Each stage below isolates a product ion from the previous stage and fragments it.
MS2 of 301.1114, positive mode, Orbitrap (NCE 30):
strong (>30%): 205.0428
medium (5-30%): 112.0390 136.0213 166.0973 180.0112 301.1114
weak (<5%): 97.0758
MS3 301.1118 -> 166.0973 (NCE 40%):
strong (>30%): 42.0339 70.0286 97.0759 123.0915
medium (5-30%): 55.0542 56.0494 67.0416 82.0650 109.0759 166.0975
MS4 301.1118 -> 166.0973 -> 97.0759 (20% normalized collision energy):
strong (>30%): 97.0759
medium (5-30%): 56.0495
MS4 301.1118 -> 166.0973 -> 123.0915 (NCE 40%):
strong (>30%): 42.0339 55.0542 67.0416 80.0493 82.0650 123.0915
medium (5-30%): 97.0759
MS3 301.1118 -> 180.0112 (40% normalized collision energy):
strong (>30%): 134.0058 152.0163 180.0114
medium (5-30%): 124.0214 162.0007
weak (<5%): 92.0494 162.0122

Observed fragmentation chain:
C15H17N4OS+ -(C7H5NS)-> C8H12N3O+ -(C3H3NO)-> C5H9N2+
C15H17N4OS+ -(C7H5NS)-> C8H12N3O+ -(CHNO)-> C7H11N2+
{"adduct": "[M+H]+", "formula": "C15H16N4OS", "smiles": "Cc1cc(C)n(CCNC(=O)c2nc3ccccc3s2)n1"}
